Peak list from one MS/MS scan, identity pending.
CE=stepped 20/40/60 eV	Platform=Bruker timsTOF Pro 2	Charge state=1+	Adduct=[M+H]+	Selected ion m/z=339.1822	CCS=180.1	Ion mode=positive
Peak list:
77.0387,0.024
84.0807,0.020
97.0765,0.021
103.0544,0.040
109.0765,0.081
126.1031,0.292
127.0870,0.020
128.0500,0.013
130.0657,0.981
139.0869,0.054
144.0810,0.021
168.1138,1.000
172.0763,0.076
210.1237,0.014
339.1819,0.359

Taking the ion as [M+H]+, the neutral mass is 339.1822 - 1.0073 = 338.1749 Da.
Accurate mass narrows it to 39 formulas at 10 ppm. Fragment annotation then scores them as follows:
C16H23FN4O3 -1.5 ppm, 100%
C19H22N4O2 +1.9 ppm, 100%
C12H19FN10O +6.5 ppm, 99%
C16H26N4O2S -8.1 ppm, 100%
Parsimony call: C19H22N4O2 (+1.9 ppm, RDBE 11) beats C16H23FN4O3, which covers the fragments equally but needs more heteroatom kinds.
Going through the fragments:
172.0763 C11H10NO+, loss of C8H13N3O
168.1138 C8H14N3O+, loss of C11H9NO
130.0657 C9H8N+, loss of C10H15N3O2; indolylmethyl (quinolinium)
126.1031 C6H12N3+, loss of C13H11NO2
109.0765 C6H9N2+, loss of C13H14N2O2
Substructure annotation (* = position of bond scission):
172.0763 *C(=O)CCc1c[nH]c2ccccc12
168.1138 *N1CCCC(c2noc(C)n2)C1
130.0657 *Cc1c[nH]c2ccccc12
The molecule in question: 3-(1H-indol-3-yl)-1-[3-(5-methyl-1,2,4-oxadiazol-3-yl)piperidin-1-yl]propan-1-one (C19H22N4O2), SMILES Cc1nc(C2CCCN(C(=O)CCc3c[nH]c4ccccc34)C2)no1.
